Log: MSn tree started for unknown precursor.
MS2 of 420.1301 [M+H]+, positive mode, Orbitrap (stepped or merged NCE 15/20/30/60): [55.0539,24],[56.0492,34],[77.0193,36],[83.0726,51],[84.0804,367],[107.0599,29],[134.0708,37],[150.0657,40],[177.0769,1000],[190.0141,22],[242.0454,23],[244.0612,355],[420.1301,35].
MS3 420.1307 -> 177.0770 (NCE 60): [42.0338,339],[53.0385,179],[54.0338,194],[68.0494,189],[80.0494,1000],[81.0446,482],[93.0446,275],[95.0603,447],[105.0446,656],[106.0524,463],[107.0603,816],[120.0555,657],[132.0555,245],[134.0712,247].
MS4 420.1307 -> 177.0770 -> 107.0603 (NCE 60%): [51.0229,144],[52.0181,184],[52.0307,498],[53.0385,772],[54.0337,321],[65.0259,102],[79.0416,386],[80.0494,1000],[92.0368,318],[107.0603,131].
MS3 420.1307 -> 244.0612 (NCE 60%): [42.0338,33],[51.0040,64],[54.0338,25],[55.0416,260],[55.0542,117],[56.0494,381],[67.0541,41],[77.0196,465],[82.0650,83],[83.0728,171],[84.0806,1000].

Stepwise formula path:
C16H21F3N5O3S+ -(C8H12F3NO2S)-> C8H9N4O+ -(C2H2N2O)-> C6H7N2+
C16H21F3N5O3S+ -(C8H8N4O)-> C8H13F3NO2S+
Question: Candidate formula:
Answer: C16H20F3N5O3S
Question: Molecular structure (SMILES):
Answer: Cn1cc(-c2cnc(OC3CCN(S(=O)(=O)CCC(F)(F)F)CC3)nc2)cn1
Question: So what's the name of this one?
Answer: 5-(1-methyl-1H-pyrazol-4-yl)-2-{[1-(3,3,3-trifluoropropanesulfonyl)piperidin-4-yl]oxy}pyrimidine
